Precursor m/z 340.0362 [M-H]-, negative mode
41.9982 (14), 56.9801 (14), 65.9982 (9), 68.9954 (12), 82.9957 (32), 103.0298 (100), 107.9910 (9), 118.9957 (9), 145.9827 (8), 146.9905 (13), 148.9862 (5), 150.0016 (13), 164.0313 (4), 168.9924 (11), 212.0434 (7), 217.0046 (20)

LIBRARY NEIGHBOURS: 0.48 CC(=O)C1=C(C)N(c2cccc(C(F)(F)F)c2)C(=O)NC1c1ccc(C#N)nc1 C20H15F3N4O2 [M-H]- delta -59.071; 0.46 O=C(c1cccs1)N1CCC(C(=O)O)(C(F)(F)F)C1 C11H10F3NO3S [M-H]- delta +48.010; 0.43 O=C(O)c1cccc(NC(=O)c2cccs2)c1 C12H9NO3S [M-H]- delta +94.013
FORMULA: C14H10F3N3O2S
FRAGMENTS: 217.0046 C8H4F3N2S-; 150.0016 C7H4NOS-; 103.0298 C6H3N2-; 82.9957 C4H3S-; 41.9982 CNO-
DIAGNOSTIC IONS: 41.9982 = cyanate
GROUPS: amide; ketone; pyridine; thiophene; trifluoromethyl
SMILES: O=C(NN=C(CC(=O)c1cccs1)C(F)(F)F)c1cccnc1
INSTRUMENT: Orbitrap ID-X
COLLISION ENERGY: NCE 60%
